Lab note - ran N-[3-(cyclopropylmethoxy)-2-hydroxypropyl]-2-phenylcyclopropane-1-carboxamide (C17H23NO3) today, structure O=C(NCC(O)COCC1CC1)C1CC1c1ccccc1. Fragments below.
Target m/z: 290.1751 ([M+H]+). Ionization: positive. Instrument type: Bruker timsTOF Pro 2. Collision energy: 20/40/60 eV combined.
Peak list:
127.0547|100.0;145.0656|78.7;117.0701|43.7;218.1180|34.3;236.1293|32.8;115.0547|29.6;91.0545|16.2;290.1748|13.4;92.0703|11.3;146.1176|8.7;219.1027|6.7;74.0603|5.4
Ion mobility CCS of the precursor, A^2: 172.2
